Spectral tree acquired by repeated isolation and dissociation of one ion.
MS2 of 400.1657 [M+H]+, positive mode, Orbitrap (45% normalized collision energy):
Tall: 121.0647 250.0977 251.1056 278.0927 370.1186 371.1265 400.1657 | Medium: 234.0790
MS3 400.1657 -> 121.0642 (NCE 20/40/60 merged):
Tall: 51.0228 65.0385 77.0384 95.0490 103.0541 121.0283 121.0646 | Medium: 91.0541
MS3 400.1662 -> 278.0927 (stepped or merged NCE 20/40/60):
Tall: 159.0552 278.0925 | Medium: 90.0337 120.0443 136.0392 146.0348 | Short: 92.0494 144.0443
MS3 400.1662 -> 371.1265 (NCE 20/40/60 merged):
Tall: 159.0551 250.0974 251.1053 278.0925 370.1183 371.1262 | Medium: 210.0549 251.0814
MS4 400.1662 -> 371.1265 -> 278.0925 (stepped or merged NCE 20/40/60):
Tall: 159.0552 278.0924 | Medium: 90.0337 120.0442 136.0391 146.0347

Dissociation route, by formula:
C24H22N3O3+ -(C16H13N3O2)-> C8H9O+
C24H22N3O3+ -(C8H10O)-> C16H12N3O2+
C24H22N3O3+ -(C2H5)-> C22H17N3O3+ -(C6H5O)-> C16H12N3O2+
formula	C24H21N3O3
smiles	CCOc1ccccc1C(=O)Nc1cccc(-n2c(C)nc3ccccc3c2=O)c1
